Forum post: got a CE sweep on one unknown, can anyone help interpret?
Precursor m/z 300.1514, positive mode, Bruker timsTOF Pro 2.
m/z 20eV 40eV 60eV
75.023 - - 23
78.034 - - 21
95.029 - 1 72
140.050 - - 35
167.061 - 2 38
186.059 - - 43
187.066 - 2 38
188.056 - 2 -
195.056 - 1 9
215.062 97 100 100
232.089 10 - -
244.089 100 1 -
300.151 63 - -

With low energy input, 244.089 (C13H11FN3O+) is the prominent product ion; with high energy input, 215.062 (C12H8FN2O+) is.
{"adduct": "[M+H]+", "formula": "C17H18FN3O", "smiles": "CC1(C)CCN1C(=O)c1cccnc1Nc1cccc(F)c1"}
